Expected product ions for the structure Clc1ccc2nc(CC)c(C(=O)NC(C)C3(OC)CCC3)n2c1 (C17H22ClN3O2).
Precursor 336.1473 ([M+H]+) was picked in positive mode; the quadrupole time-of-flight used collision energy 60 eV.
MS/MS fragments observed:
abundant (over 30%): [111.9955; 166.0302; 179.0380]
less abundant (5 to 30%): [76.0190; 144.0694; 165.0222; 181.0527; 207.0330]
CCS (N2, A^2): 182.0
